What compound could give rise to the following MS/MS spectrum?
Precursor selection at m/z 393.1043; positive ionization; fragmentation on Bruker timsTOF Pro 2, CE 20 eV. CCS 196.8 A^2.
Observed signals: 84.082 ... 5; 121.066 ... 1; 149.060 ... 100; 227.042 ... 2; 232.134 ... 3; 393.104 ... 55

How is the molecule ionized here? [M+H]+. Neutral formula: C19H21ClN2O3S. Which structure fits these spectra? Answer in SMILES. COc1cc(C(=O)N2CCC(C)(NC(=O)c3cc(Cl)cs3)C2)ccc1C. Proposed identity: 4-chloro-N-[1-(3-methoxy-4-methylbenzoyl)-3-methylpyrrolidin-3-yl]thiophene-2-carboxamide.
